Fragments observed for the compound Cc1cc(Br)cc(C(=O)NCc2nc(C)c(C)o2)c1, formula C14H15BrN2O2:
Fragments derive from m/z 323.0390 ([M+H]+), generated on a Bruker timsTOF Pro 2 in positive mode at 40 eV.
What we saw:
peaks <- data.frame(mz = c(89.0388, 90.0465, 110.0604, 168.9651, 196.9606),
  intensity = c(35, 74, 362, 795, 999),
  annotation = c("C7H5+", "C7H6+", "C6H8NO+", "C7H6Br+", "C8H6BrO+"))
Collision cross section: 171.6
